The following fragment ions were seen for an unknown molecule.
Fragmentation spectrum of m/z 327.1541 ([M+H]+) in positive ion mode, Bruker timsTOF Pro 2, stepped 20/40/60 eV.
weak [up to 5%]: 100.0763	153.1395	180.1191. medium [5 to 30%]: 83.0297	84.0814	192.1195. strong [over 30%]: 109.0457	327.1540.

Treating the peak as [M+H]+ leaves a neutral of 327.1541 - 1.0073 = 326.1468 Da.
Elemental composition C16H23FN2O2S (+1.2 ppm, RDBE 6), picked from 44 formulas within 10 ppm.
Sub-formulas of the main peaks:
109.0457 C7H6F+, loss of C9H18N2O2S; fluorobenzyl
84.0814 C5H10N+, loss of C11H14FNO2S
Matched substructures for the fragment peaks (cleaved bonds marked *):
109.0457 *Cc1ccc(F)cc1
84.0814 *CN1CCCC1
Output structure O=S(=O)(Cc1ccc(F)cc1)N1CCCC1CN1CCCC1, formula C16H23FN2O2S.
